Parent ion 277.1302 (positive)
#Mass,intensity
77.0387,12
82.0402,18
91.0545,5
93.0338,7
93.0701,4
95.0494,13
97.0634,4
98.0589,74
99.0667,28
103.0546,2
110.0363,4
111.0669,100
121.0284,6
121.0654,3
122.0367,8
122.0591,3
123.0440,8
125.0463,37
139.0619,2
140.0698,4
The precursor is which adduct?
[M+H]+
Neutral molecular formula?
C13H16N4O3
Main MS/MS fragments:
125.0463 C4H5N4O+; 123.0440 C7H7O2+; 122.0367 C5H4N3O+; 111.0669 C4H7N4+; 99.0667 C3H7N4+; 95.0494 C6H7O+; 82.0402 C3H4N3+; 77.0387 C6H5+
Which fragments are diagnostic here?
77.0387 = phenyl
Connectivity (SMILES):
CCOc1ccccc1OCC(=O)Nc1n[nH]c(C)n1
State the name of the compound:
2-(2-ethoxyphenoxy)-N-(5-methyl-1H-1,2,4-triazol-3-yl)acetamide
Instrument:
Bruker timsTOF Pro 2
Which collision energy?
40 eV
CCS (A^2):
160.6
